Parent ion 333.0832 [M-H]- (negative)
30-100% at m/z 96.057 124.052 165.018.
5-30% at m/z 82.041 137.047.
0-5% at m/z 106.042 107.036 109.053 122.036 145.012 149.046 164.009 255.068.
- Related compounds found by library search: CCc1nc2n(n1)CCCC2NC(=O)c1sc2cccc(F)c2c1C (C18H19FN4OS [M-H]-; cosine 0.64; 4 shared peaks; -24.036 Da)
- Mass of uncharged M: 334.0900
- Neutral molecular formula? C15H15FN4O2S
- Suggested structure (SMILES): Cc1nc(C(CO)NC(=O)c2sc3cccc(F)c3c2C)n[nH]1
- Instrument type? Bruker timsTOF Pro 2
- Which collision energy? 40 eV
- Collision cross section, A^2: 250.0
